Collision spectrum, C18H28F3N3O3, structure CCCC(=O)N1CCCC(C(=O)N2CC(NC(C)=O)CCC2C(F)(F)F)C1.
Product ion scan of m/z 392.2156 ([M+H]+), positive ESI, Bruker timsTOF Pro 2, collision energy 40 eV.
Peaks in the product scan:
MZ: 84.082,112.076,152.069,154.123,182.118,211.106,322.175
I(rel): 0.59,1.00,0.07,0.23,0.10,0.20,0.07
ion: C5H10N+,C6H10NO+,C6H9F3N+,C9H16NO+,C10H16NO2+,C8H14F3N2O+,C14H23F3N3O2+
CCS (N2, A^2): 189.0
